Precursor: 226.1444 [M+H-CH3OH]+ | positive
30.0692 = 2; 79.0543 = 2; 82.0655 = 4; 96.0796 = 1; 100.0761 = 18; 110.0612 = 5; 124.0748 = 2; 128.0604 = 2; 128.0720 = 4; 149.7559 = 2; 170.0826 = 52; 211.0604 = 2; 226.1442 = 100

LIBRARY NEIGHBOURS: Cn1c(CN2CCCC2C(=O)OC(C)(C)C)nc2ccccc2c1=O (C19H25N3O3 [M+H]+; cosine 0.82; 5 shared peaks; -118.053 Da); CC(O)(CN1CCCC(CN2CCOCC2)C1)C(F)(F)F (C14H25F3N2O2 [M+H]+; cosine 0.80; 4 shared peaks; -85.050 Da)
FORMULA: C13H23NO4
NEUTRAL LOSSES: C4H8 (butene) to 170.0826
SMILES: COCC1(C(=O)O)CCCN1C(=O)CC(C)(C)C
INSTRUMENT: Bruker timsTOF Pro 2
COLLISION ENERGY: 20/40/60 eV combined
CCS: 148.7
